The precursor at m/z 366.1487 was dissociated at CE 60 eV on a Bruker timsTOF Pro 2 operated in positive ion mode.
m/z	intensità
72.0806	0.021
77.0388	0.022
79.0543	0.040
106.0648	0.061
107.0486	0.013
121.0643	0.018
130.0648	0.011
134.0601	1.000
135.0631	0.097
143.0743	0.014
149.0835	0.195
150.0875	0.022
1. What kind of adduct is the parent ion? [M+H]+
2. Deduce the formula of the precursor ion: C17H24N3O4S+
3. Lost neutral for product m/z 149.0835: C8H13N2O3S
4. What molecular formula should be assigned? C17H23N3O4S
5. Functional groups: methoxy, tertiary amine, sulfonamide, benzene ring, pyrrolidine
6. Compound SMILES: COc1ccc(C(CNS(=O)(=O)Cc2ccon2)N2CCCC2)cc1
